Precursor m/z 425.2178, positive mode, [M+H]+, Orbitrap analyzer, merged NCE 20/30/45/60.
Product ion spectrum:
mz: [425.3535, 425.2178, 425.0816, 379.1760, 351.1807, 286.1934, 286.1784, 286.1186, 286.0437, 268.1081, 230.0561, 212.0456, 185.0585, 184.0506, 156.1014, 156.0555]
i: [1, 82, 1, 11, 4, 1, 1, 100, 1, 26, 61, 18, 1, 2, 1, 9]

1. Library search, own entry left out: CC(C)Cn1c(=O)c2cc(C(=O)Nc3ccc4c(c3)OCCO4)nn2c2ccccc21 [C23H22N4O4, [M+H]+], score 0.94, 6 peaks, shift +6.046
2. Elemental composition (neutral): C23H28N4O4
3. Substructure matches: ester; amide; benzene ring; piperidine; pyrazole
4. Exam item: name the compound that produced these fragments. ETHYL 1-[5-(2-METHYLPROPYL)-4-OXO-4H,5H-PYRAZOLO[1,5-A]QUINOXALINE-2-CARBONYL]PIPERIDINE-3-CARBOXYLATE
5. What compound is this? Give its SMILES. CCOC(=O)C1CCCN(C(=O)c2cc3c(=O)n(CC(C)C)c4ccccc4n3n2)C1
